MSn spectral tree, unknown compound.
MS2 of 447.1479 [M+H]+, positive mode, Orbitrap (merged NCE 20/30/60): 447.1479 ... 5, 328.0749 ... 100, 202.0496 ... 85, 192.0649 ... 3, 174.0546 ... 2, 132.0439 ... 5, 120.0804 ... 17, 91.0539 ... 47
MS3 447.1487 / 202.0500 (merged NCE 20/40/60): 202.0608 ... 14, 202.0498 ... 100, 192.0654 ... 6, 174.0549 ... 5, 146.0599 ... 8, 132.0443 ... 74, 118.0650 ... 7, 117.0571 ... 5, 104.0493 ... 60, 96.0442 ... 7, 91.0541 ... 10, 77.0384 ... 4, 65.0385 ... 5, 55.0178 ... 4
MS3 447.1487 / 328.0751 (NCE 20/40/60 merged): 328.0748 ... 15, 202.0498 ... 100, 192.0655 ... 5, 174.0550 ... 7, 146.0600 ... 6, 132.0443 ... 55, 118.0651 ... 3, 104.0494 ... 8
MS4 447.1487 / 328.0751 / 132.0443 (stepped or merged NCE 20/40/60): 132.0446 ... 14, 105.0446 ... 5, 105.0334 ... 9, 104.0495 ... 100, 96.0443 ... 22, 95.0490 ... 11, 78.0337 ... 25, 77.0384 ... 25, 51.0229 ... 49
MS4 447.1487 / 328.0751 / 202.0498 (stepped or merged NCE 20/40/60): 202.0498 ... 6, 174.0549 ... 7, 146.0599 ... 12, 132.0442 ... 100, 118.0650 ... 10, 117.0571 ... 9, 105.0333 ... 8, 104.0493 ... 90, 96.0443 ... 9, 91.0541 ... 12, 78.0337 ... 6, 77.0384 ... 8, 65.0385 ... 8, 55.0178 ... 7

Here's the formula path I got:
C24H23N4O3S+, minus C13H15N3S gives C11H8NO3+
C24H23N4O3S+, minus C8H9N gives C16H14N3O3S+, minus C8H8N2O2S gives C8H6NO+
C24H23N4O3S+, minus C8H9N gives C16H14N3O3S+, minus C5H6N2S gives C11H8NO3+
Top-ranked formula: C24H22N4O3S. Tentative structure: c1ccc(C(=O)Nc2nc3c(s2)CN(Cc2ccccc2)CC3)cc1N1C(=O)CCC1=O.
